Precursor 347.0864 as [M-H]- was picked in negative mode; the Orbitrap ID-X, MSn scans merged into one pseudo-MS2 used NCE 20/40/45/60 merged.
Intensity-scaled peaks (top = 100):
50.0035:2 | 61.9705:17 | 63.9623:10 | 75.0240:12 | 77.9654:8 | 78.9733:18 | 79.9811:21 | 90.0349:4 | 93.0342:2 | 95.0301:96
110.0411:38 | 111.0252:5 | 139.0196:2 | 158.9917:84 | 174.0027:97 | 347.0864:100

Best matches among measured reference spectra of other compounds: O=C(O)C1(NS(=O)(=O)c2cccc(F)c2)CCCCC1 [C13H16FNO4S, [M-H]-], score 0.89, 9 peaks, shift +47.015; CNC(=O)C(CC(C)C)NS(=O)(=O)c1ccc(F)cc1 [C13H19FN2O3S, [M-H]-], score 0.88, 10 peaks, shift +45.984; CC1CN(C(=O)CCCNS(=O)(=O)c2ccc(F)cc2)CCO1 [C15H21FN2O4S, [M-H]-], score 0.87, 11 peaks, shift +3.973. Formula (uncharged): C17H17FN2O3S. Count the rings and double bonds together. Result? 10. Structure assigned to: rac-4-fluoro-N-[(2R,3S)-6-oxo-2-phenylpiperidin-3-yl]benzene-1-sulfonamide. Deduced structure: c1ccccc1C1NC(=O)CCC1NS(=O)(=O)c1ccc(F)cc1.
